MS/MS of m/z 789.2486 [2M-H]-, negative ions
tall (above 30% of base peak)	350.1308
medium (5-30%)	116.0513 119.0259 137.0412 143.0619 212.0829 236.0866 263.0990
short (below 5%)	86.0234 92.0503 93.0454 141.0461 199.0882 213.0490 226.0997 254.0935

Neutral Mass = 395.1281
Formula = C21H18FN3O4
Fragments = 350.1308 C20H17FN3O2-; 212.0829 C12H10N3O-; 143.0619 C9H7N2-
Groups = carboxylic acid, amide, benzene ring, morpholine, pyrazole, aryl fluoride
Smiles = O=C(O)c1cc(C(=O)N2CCOC(c3ccccc3F)C2)n(-c2ccccc2)n1
Name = 5-[2-(2-fluorophenyl)morpholine-4-carbonyl]-1-phenyl-1H-pyrazole-3-carboxylic acid
Instrument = Bruker timsTOF Pro 2
Collision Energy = 60 eV
Ccs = 262.7
